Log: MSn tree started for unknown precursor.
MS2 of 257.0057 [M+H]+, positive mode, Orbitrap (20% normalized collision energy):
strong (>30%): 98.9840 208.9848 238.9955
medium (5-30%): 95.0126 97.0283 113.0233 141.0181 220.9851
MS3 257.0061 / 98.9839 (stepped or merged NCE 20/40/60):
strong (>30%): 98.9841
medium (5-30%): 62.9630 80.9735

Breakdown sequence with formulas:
C6H10O9P+, minus C6H6O5 gives H4O4P+
Question: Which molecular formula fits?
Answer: C6H9O9P
Question: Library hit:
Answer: L-Ascorbic acid 2-phosphate
Question: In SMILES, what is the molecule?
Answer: O=C1OC(C(O)CO)C(O)=C1OP(=O)(O)O
